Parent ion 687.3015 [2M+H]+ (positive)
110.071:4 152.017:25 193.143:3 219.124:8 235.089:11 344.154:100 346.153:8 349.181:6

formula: C17H21N5OS
smiles: n1cc(C(=O)N2CCC(N(C)c3cccnn3)CC2)sc1C1CC1
name: N-[1-(2-cyclopropyl-1,3-thiazole-5-carbonyl)piperidin-4-yl]-N-methylpyridazin-3-amine
instrument: Bruker timsTOF Pro 2
collision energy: 20/40/60 eV combined
ccs: 249.8
